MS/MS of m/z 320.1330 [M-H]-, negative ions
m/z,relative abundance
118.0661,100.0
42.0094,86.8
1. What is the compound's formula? C15H17F2N5O
2. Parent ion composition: C15H16F2N5O-
3. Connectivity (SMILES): C1(C(=O)Nc2cccc(Cc3nn[nH]n3)c2)CCCC(F)(F)C1
4. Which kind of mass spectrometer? Orbitrap ID-X
5. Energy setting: NCE 60
